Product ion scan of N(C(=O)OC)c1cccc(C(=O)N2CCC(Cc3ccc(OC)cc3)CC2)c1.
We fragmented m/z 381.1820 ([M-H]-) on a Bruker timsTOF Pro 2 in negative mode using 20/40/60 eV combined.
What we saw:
strong (>30%): 349.157 [C21H21N2O3-] 381.182 [C22H25N2O4-]
medium (5-30%): 321.161 [C20H21N2O2-] 159.057 [C9H7N2O-]
weak (<5%): 351.172 [C21H23N2O3-] 347.141 [C21H19N2O3-] 227.083 [C13H11N2O2-] 118.030 [C7H4NO-] 199.088 [C12H11N2O-] 319.145 [C20H19N2O2-]
Collision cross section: 197.1
